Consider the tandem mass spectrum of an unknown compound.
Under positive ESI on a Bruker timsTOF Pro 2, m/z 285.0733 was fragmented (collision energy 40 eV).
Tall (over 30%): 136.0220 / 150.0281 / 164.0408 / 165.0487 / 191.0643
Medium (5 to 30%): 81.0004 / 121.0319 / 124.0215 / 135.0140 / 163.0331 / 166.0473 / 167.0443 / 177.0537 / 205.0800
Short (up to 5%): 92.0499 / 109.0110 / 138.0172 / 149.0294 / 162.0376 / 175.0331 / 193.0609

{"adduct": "[M+H]+", "formula": "C12H16N2O2S2", "smiles": "CC(CS(C)(=O)=O)N(C)c1nc2ccccc2s1", "name": "N-(1-methanesulfonylpropan-2-yl)-N-methyl-1,3-benzothiazol-2-amine"}
